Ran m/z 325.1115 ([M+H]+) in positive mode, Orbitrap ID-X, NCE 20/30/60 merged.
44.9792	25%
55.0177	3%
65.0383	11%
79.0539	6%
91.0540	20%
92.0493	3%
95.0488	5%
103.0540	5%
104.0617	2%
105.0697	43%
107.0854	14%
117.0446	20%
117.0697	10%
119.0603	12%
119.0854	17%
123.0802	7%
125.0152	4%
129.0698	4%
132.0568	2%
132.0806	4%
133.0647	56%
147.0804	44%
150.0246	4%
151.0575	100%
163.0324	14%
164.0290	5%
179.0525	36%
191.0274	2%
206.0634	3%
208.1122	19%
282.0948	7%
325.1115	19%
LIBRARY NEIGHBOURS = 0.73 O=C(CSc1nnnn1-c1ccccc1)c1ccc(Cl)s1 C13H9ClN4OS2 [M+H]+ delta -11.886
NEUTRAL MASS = 324.1045
FORMULA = C17H16N4OS
FRAGMENTS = 179.0525 C10H11OS+, 151.0575 C9H11S+, 147.0804 C10H11O+, 133.0647 C9H9O+, 119.0854 C9H11+, 105.0697 C8H9+, 91.0540 C7H7+, 44.9792 CHS+
SMILES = c1c(C)ccc(C)c1C(=O)CSc1nnnn1-c1ccccc1
NAME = 1-(2,5-dimethylphenyl)-2-[(1-phenyl-1H-tetraazol-5-yl)sulfanyl]ethanone
